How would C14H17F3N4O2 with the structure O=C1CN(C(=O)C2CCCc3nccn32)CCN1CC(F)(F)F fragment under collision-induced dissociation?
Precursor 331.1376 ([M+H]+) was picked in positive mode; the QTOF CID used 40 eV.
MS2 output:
big peaks: 121.077	331.138
mid-size peaks: 119.061	122.084	123.092	149.072	151.088
small peaks: 107.061
